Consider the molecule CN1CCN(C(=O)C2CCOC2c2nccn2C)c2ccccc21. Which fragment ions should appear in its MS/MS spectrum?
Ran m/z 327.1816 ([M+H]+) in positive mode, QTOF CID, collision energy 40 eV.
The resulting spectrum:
[69.034, 64] "C4H5O+"; [83.061, 202] "C4H7N2+"; [97.029, 105] "C5H5O2+"; [109.040, 116] "C5H5N2O+"; [111.056, 227] "C5H7N2O+"; [133.077, 147] "C8H9N2+"; [135.092, 47] "C8H11N2+"; [146.085, 33] "C9H10N2+"; [147.092, 318] "C9H11N2+"; [149.071, 83] "C8H9N2O+"; [151.087, 56] "C8H11N2O+"; [161.072, 138] "C9H9N2O+"; [175.087, 105] "C10H11N2O+"; [179.082, 551] "C9H11N2O2+"; [184.100, 46] "C12H12N2+"; [199.087, 49] "C12H11N2O+"; [212.095, 53] "C13H12N2O+"; [227.119, 999] "C14H15N2O+"; [245.129, 103] "C14H17N2O2+"; [309.171, 74] "C18H21N4O+"
